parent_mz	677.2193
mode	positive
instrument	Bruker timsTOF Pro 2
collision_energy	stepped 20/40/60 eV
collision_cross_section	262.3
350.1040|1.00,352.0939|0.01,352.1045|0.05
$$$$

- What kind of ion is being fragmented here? [2M+Na]+
- Proposed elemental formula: C15H21NO5S
